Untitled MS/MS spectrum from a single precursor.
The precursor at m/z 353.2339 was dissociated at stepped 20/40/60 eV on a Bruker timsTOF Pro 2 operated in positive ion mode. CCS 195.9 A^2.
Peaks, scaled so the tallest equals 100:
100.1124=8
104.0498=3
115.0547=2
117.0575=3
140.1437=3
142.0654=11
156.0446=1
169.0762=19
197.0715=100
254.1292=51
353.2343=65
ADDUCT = [M+H]+
NEUTRAL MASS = 352.2263
FORMULA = C21H28N4O
RDBE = 10
NAME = 4-methyl-N-[2-(4-methylpiperidin-1-yl)propyl]-2-phenylpyrimidine-5-carboxamide
SMILES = Cc1nc(-c2ccccc2)ncc1C(=O)NCC(C)N1CCC(C)CC1
